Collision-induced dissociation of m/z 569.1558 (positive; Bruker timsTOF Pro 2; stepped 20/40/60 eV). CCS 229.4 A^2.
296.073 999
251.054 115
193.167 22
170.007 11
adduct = [2M+Na]+
neutral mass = 273.0835
formula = C12H16FNO3S
groups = methoxy; sulfonamide; benzene ring; piperidine; aryl fluoride
smiles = COc1ccc(F)cc1S(=O)(=O)N1CCCCC1
